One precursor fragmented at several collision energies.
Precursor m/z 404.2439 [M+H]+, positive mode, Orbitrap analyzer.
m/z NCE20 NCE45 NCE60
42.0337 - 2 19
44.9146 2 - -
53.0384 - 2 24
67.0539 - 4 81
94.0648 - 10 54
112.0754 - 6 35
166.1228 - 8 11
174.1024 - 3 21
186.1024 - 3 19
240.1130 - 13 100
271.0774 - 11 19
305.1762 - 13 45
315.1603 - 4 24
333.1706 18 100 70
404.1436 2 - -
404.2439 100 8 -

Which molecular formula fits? C24H29N5O. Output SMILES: Cc1ccc(-c2cc3c(N4CCCC(C(=O)NCC5CC5)C4)nccn3n2)c(C)c1. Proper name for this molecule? N-(cyclopropylmethyl)-1-[2-(2,4-dimethylphenyl)pyrazolo[1,5-a]pyrazin-4-yl]piperidine-3-carboxamide.
